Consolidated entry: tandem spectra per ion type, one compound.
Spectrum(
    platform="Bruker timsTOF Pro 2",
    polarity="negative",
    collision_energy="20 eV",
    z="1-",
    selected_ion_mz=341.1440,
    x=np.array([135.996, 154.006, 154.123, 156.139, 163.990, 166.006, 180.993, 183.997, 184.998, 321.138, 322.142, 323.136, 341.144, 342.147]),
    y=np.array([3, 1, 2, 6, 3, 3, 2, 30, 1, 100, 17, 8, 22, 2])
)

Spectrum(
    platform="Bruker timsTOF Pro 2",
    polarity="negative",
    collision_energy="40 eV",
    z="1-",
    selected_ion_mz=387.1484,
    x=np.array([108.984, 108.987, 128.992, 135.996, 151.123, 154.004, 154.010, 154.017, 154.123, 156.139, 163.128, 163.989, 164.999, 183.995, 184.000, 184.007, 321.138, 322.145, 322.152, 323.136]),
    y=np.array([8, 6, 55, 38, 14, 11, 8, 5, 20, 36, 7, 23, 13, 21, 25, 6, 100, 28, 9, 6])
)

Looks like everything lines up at 342.1513 from 341.1440 as [M-H]-; 342.1502 from 387.1484 as [M+HCOO]- neutral.
Formula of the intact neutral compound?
C17H24ClFN2O2
Annotate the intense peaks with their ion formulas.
from the [M+HCOO]- precursor, 321.138 C17H22ClN2O2-; 163.989 C8H3ClNO-; 156.139 C9H18NO-; 135.996 C7H3ClN-; 128.992 C6H3ClF-
What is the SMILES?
C1(CO)(C(C)C)CCCN(C(=O)NCc2ccc(Cl)cc2F)C1
